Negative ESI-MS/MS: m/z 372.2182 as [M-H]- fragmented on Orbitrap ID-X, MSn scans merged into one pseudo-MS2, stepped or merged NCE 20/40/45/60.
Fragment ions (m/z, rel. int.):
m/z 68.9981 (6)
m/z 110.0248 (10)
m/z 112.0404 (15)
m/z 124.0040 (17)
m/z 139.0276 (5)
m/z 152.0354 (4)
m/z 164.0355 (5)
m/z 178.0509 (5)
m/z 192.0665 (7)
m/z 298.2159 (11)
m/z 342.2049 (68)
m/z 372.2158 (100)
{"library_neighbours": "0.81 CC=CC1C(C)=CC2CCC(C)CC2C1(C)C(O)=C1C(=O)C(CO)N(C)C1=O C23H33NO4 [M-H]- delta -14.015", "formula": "C22H31NO4", "fragments": "124.0040 C5H2NO3-; 112.0404 C5H6NO2-; 110.0248 C5H4NO2-"}
